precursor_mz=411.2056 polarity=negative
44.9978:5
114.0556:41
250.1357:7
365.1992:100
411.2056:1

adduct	[M+HCOO]-
formula	C18H27FN4O3
fragments	365.1992 C18H26FN4O3-; 250.1357 C13H17FN3O-; 114.0556 C5H8NO2-
rdbe	7
smiles	N(C(=O)NC(C)(C)CO)c1cc(F)ccc1N1CCCN(C(C)=O)CC1
instrument	Orbitrap ID-X
collision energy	NCE 15%
